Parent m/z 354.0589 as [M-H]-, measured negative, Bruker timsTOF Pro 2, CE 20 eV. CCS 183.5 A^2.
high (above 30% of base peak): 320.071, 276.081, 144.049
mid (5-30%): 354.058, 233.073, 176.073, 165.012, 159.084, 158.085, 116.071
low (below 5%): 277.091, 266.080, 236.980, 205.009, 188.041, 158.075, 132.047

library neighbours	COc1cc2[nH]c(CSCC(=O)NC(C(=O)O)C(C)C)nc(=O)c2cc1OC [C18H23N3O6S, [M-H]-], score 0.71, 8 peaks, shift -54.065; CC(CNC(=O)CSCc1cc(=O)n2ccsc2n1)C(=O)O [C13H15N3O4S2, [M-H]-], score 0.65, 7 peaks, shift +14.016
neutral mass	355.0660
candidate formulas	C14H17N3O4S2 (+0.4 ppm), C19H11F2NO4 (+1.6 ppm), C16H12F3NO5 (-1.6 ppm), C14H21Cl2FNO2P (-2.6 ppm), C11H15F6NO3S (-4.2 ppm); 115 CHNOPSFCl formulas within 10 ppm
formula	C14H17N3O4S2
fragments	165.012 C7H5N2OS-, 144.049 C6H10NOS-, 116.071 C5H10NO2-
smiles	C(SCc1cc(=O)n2ccsc2n1)C(=O)NC(C(=O)O)C(C)C
